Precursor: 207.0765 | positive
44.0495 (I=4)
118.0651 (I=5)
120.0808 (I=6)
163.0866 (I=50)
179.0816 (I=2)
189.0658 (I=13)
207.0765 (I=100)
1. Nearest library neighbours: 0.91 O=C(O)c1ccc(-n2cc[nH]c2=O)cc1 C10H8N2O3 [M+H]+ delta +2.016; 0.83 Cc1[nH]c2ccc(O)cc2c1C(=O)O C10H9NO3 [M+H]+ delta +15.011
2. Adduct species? [M+H]+
3. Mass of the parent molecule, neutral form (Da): 206.0691
4. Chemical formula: C10H10N2O3
5. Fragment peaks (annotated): 189.0658 C10H9N2O2+; 163.0866 C9H11N2O+; 120.0808 C8H10N+; 118.0651 C8H8N+; 44.0495 C2H6N+
6. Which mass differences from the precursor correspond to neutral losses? H2O (water) to 189.0658; CO2 (carbon dioxide) to 163.0866
7. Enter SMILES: O=C(O)c1ccc(N2CCNC2=O)cc1
8. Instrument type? Orbitrap ID-X
9. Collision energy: NCE 20
